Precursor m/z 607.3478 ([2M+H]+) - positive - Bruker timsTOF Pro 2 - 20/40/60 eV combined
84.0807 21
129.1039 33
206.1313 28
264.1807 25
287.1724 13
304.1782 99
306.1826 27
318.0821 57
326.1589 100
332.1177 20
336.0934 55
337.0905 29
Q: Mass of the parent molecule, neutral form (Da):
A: 303.1695
Q: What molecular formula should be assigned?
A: C15H21N5O2
Q: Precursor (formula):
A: C30H43N10O4+
Q: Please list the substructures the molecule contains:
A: amide; pyrazole
Q: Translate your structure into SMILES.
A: Cc1[nH]nc(C(=O)NC2CCCC2Oc2cnn(C)c2)c1C
